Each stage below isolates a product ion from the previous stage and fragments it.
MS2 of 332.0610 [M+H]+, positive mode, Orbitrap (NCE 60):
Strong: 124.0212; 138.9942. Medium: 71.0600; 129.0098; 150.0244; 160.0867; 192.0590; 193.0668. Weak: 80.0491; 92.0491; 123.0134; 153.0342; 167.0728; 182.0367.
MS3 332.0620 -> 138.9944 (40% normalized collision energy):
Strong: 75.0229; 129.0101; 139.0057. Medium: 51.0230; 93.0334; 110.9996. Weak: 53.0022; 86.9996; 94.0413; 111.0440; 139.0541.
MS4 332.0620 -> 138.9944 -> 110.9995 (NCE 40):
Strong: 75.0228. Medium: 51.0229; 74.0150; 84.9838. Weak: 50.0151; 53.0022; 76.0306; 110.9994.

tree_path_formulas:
C16H15ClN3OS+ -(C9H11N3S)-> C7H4ClO+ -(CO)-> C6H4Cl+
FORMULA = C16H14ClN3OS
SMILES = O=C(c1cccc(Cl)c1)N1CCN=C1SCc1cccnc1
